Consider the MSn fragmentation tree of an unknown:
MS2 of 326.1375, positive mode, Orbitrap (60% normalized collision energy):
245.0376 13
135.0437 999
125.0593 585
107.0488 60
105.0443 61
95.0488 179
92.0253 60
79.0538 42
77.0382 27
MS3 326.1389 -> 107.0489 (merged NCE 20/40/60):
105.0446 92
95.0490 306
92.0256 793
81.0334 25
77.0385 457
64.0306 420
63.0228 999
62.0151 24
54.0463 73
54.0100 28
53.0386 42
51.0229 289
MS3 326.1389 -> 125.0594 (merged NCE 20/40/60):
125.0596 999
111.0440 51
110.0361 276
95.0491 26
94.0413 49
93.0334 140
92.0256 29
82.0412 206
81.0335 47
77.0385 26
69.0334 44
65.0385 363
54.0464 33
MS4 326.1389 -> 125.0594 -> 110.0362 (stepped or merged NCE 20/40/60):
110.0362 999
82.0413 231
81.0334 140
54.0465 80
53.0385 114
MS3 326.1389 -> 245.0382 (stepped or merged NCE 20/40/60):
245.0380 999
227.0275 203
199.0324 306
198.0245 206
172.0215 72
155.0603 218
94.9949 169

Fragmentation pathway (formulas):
C19H20NO4+ -(C12H13NO3)-> C7H7O+
Which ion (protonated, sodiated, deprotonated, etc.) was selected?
[M+H]+
Formula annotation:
C19H19NO4
Structure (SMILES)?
COc1cccc(C(=O)NCC(OC)c2cc3ccccc3o2)c1
